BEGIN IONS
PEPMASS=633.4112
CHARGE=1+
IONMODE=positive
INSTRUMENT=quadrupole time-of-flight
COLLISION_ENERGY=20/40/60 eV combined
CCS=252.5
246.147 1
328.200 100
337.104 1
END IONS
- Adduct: [2M+Na]+
- From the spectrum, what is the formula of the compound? C17H27N3O2
- Molecular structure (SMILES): C(C)(C)CC1CCCCN1C(=O)CCc1nc(C2CC2)no1
